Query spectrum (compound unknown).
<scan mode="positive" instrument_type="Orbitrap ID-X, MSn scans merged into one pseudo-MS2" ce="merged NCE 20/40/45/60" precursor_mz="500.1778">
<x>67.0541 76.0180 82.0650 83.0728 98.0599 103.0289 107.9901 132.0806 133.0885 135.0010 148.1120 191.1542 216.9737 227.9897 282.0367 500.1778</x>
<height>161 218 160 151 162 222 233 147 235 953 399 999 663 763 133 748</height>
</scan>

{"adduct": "[M+H]+", "neutral_mass": "499.1712", "precursor_ion": "C24H30N5O3S2+", "fragments": "227.9897 C7H6N3O2S2+, 191.1542 C12H19N2+, 148.1120 C10H14N+, 135.0010 C6H3N2S+, 133.0885 C9H11N+, 98.0599 C5H8NO+, 76.0180 C5H2N+, 67.0541 C5H7+", "formula": "C24H29N5O3S2", "rdbe": "13", "smiles": "Cc1cccc(N2CCN(C(=O)C3CCN(S(=O)(=O)c4cccc5nsnc45)CC3)CC2)c1C", "name": "4-({4-[4-(2,3-DIMETHYLPHENYL)PIPERAZINE-1-CARBONYL]PIPERIDIN-1-YL}SULFONYL)-2,1,3-BENZOTHIADIAZOLE"}
